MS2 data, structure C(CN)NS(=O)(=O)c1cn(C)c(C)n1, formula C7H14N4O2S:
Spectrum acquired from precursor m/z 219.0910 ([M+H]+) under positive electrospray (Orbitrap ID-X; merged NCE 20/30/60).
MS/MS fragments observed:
42.0337 47 C2H4N+
54.0336 22
95.0602 16 C5H7N2+
97.0761 100 C5H9N2+
176.0495 33 C5H10N3O2S+
202.0651 61 C7H12N3O2S+
219.0915 65 C7H15N4O2S+
